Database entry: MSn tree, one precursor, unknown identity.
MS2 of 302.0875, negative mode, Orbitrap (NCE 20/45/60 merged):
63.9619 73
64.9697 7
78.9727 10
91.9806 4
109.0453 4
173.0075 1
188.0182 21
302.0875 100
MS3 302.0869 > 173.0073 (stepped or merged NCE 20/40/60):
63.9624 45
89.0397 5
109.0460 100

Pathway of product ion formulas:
C13H17FNO4S- -(C6H11NO2)-> C7H6FO2S-
Which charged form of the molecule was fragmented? [M-H]-
Formula: C13H18FNO4S
Which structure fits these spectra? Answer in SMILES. O=S(=O)(Cc1cccc(F)c1)NCC1(O)CCOCC1
